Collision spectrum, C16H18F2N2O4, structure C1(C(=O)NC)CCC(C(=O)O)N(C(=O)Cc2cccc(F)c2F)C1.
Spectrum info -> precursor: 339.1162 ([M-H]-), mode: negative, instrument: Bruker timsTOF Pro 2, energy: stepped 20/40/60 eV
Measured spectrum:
S [>30%]:
185.094
M [5-30%]:
139.087 [C7H11N2O-]	321.106 [C16H15F2N2O3-]	339.116 [C16H17F2N2O4-]
W [<5%]:
82.065 [C5H8N-]	110.060 [C6H8NO-]	141.103 [C7H13N2O-]
CCS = 174.9
